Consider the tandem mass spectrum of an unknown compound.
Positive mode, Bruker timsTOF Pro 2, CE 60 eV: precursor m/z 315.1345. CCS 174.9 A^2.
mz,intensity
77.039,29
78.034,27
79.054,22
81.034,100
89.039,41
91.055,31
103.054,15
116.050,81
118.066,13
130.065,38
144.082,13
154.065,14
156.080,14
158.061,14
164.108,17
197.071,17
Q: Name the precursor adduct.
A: [M+H]+
Q: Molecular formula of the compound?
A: C17H18N2O4
Q: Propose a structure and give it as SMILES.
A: O=C(O)c1ccc(C(=O)N2CCCCCC2c2ccco2)cn1
